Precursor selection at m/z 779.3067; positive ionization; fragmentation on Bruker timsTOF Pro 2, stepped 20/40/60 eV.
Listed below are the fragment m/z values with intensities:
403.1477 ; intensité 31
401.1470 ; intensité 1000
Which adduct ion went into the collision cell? [2M+Na]+. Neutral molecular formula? C22H22N2O4.
